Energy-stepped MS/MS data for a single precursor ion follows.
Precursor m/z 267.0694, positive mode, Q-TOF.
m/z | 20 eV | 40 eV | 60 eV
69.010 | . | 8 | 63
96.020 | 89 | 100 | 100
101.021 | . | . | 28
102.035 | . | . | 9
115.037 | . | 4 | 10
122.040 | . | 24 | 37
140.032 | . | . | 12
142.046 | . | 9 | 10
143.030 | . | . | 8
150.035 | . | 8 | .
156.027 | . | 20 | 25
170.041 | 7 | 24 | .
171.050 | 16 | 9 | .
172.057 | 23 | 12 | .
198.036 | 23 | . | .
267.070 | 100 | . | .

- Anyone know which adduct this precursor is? [M+H-NH3]+
- Predicted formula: C13H17NO4S
- SMILES: CC(Cc1cccs1)C(=O)N1CCOC(C(=O)O)C1
